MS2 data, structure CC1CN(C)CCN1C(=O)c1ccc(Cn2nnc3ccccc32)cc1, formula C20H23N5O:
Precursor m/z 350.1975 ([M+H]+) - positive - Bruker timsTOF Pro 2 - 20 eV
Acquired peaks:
350.198 100
307.154 2
293.139 3
236.082 78
231.150 95
203.155 4
176.108 7
162.092 10
113.108 18
112.100 5
111.091 2
91.055 2
